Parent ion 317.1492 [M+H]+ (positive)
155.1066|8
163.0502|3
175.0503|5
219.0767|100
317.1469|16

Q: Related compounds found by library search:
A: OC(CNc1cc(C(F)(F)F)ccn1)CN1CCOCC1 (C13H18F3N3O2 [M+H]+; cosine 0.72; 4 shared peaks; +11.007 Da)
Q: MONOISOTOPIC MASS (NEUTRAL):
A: 316.1423
Q: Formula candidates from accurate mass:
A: C17H20N2O4 (-1.2 ppm), C10H20N8O2S (-3.4 ppm), C7H22Cl2N10 (+4.2 ppm); 23 CHNOPSFCl formulas within 5 ppm
Q: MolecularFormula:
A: C17H20N2O4
Q: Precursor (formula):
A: C17H21N2O4+
Q: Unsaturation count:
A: 9
Q: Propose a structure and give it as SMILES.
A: O=c1[nH]n(CC2COC3(CCCCC3)O2)c(=O)c2ccccc12
Q: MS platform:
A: Orbitrap ID-X
Q: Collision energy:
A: NCE 20%
